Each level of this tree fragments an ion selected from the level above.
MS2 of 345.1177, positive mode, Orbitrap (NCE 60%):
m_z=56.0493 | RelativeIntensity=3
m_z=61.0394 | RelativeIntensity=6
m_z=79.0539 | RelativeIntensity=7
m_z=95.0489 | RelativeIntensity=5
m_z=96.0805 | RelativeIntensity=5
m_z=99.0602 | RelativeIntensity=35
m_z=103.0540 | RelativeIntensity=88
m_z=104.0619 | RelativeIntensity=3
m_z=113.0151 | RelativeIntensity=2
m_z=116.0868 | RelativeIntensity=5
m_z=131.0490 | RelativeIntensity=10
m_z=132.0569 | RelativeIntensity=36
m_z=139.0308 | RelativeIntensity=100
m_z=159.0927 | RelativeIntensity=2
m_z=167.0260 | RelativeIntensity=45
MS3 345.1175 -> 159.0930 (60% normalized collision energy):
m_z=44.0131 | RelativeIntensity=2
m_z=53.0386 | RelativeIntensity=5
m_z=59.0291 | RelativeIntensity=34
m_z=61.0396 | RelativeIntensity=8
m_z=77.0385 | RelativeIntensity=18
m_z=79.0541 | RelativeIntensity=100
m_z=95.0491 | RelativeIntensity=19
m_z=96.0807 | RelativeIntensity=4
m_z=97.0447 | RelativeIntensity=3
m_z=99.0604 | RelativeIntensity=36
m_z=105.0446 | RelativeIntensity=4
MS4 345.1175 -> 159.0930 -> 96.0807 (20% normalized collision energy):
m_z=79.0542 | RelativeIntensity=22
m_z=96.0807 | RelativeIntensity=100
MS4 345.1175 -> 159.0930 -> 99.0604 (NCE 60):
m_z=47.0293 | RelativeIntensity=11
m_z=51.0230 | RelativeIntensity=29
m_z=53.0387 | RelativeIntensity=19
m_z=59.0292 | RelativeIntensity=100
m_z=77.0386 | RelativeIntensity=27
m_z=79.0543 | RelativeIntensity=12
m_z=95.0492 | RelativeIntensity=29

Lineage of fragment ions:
C16H20ClF2N2O2+ -(C9H8ClFO)-> C7H12FN2O+ -(CH2FNO)-> C6H10N+
C16H20ClF2N2O2+ -(C9H8ClFO)-> C7H12FN2O+ -(CH4N2O)-> C6H8F+
Q: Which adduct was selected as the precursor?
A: [M+H]+
Q: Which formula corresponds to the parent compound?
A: C16H19ClF2N2O2
Q: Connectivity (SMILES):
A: O=C(NC1CCC(F)(F)CC1)NC1CCOc2c(Cl)cccc21
